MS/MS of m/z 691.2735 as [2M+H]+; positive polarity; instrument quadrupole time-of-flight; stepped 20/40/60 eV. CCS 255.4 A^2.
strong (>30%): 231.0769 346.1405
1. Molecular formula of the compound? C17H19N3O5
2. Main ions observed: 346.1405 C17H20N3O5+; 231.0769 C12H11N2O3+
3. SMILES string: CCc1nc(COc2ccc(C(=O)N3CCCC3C(=O)O)cc2)no1
4. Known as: (2R)-1-{4-[(5-ethyl-1,2,4-oxadiazol-3-yl)methoxy]benzoyl}pyrrolidine-2-carboxylic acid
